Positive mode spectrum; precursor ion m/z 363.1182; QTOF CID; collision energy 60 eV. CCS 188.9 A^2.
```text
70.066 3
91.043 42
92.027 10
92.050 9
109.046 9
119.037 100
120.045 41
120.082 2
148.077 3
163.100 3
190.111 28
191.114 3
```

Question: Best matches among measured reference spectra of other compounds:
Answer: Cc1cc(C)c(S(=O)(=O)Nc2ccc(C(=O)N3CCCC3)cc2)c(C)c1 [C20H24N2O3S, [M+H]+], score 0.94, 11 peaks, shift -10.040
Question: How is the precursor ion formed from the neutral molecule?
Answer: [M+H]+
Question: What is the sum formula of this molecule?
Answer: C18H19FN2O3S
Question: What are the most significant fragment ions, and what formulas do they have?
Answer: 109.046 C7H6F+
Question: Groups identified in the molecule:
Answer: amide; aniline nitrogen; sulfonamide; benzene ring; pyrrolidine; aryl fluoride
Question: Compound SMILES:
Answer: Cc1ccc(F)cc1S(=O)(=O)Nc1ccc(C(=O)N2CCCC2)cc1
